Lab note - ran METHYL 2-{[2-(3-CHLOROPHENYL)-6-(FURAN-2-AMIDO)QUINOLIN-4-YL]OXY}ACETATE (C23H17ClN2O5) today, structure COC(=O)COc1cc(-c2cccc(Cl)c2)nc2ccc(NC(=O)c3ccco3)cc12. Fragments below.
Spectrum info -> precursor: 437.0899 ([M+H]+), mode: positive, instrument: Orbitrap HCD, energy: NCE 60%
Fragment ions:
95.012 | 100; 243.044 | 11; 271.039 | 38; 297.042 | 13; 307.063 | 28; 308.071 | 12; 310.050 | 20; 321.042 | 56; 335.058 | 26; 336.066 | 7; 363.053 | 8; 437.090 | 7
